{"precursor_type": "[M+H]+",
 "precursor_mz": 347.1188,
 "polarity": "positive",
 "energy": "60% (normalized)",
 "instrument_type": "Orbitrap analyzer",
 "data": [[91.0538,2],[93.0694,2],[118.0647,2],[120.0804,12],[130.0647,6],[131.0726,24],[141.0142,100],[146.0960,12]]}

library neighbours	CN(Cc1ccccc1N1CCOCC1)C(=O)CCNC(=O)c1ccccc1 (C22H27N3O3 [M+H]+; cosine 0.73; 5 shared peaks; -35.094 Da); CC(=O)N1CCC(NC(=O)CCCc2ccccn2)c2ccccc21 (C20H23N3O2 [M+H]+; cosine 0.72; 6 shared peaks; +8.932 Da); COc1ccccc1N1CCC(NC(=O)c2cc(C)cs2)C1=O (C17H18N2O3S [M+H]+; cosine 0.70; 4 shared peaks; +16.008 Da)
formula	C18H16F2N2O3
precursor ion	C18H17F2N2O3+
groups	amide, carbamate, benzene ring, aryl fluoride
smiles	Cc1ccc(N2CC(CNC(=O)c3c(F)cccc3F)OC2=O)cc1
